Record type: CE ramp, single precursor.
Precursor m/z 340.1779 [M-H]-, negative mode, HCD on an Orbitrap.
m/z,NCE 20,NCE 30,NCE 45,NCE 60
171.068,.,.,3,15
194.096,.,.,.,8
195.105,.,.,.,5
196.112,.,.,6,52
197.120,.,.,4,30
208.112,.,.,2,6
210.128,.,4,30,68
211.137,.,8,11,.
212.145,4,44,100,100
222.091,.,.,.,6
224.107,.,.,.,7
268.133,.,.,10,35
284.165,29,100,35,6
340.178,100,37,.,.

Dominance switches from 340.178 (C18H22N5O2-) to 212.145 (C15H18N-) across the collision energy range.
{"formula": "C18H23N5O2", "smiles": "CCOC(=O)C1=C(C)Nc2nnnn2C1c1ccc(C(C)(C)C)cc1"}
